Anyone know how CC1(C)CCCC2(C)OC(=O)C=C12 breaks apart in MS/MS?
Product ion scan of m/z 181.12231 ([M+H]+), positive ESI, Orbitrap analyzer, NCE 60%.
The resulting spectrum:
strong (above 30% of base peak): 93.06963,91.05399,107.08528,79.05396,105.06969,55.05409,95.04887,67.05402. medium (5-30%): 41.03851,95.08526,81.06963,69.06965.
